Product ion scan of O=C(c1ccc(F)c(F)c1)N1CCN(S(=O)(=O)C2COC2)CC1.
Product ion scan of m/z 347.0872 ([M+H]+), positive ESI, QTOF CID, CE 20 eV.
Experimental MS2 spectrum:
**abundant (30-100%)** 141.0148 [C7H3F2O+]
**less abundant (5-30%)** 125.1075; 283.1259; 347.0876 [C14H17F2N2O4S+]
**low abundance (0-5%)** 189.0693 [C7H13N2O2S+]; 265.1146; 317.0754 [C13H15F2N2O3S+]
CCS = 174.4
